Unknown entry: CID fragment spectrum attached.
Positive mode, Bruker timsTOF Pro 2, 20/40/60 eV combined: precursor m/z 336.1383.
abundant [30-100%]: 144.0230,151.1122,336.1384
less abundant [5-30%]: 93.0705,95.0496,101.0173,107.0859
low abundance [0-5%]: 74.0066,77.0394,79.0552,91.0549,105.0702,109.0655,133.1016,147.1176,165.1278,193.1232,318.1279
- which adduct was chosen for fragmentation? [M+H]+
- Elemental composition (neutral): C16H21N3O3S
- Top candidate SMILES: c1(NC(=O)CC23CC4CC(CC(O)(C4)C2)C3)ncc(C(N)=O)s1
